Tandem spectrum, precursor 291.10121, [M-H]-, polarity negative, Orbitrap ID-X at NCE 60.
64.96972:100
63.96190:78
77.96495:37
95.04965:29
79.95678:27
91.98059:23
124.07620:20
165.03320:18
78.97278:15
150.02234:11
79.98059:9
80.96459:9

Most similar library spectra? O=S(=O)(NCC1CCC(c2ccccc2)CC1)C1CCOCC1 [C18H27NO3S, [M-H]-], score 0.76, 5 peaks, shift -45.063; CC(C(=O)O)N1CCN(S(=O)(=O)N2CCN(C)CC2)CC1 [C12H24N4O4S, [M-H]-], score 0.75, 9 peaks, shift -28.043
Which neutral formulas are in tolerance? C12H13FN6O2 (+0.3 ppm), C11H20N2O5S (-2.8 ppm), C7H16F4N6S (-2.9 ppm), C6H19Cl2FN8 (-3.0 ppm); 22 CHNOPSFCl formulas within 5 ppm
Predicted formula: C11H20N2O5S
Assign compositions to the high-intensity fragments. 77.96495 NO2S-, 64.96972 HO2S-, 63.96190 O2S-
What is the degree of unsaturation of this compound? 3
Annotated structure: C(CC1CCN(S(=O)(=O)N2CCOCC2)C1)C(=O)O
